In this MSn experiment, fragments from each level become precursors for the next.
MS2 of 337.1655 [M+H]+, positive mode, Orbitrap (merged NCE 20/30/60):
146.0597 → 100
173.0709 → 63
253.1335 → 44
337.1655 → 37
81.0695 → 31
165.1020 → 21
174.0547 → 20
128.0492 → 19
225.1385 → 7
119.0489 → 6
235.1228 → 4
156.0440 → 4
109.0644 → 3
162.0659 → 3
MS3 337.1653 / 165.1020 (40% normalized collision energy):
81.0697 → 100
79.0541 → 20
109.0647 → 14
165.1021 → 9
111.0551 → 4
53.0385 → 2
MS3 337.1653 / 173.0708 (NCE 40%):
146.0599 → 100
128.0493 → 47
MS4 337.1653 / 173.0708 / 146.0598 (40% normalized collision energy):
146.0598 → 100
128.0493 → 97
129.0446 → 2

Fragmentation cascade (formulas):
C19H21N4O2+, minus C10H8N2O gives C9H13N2O+
C19H21N4O2+, minus C9H12N2O gives C10H9N2O+, minus CHN gives C9H8NO+
Q: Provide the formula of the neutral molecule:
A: C19H20N4O2
Q: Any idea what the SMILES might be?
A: c1ccc2ccc(C(=O)NC3(c4nc(C)no4)CCCCC3)nc2c1
